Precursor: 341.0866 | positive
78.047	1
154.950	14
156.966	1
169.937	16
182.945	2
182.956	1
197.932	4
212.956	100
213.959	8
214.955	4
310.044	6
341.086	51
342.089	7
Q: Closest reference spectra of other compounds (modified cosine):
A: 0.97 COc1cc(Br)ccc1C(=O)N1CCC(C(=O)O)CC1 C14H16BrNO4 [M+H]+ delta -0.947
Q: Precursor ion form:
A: [M+H]+
Q: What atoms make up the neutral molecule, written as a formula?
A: C15H21BrN2O2
Q: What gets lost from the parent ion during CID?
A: CH5N (methylamine) to 310.044
Q: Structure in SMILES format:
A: CNCC1CCCN(C(=O)c2ccc(Br)cc2OC)C1
Q: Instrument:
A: Bruker timsTOF Pro 2
Q: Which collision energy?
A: stepped 20/40/60 eV
